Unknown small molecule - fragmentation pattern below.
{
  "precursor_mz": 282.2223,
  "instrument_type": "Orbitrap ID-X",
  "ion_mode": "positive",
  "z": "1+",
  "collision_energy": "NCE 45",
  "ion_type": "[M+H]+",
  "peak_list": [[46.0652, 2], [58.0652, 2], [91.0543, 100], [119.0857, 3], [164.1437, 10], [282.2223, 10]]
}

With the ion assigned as [M+H]+, the free molecule has mass 282.2223 - 1.0073 = 281.2150.
3 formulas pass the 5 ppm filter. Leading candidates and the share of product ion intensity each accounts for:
C17H28FNO -1.7 ppm, 100%
C20H27N +2.4 ppm, 100%
C10H25F2N7 +3.8 ppm, 11%
Equal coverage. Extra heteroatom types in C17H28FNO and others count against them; C20H27N stands (+2.4 ppm, RDBE 8).
Subformula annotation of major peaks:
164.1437 C11H18N+, loss of C9H10
119.0857 C9H11+, loss of C11H17N
91.0543 C7H7+, loss of C13H21N; benzyl/tropylium
The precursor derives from Alverine (C20H27N), SMILES CCN(CCCc1ccccc1)CCCc1ccccc1.
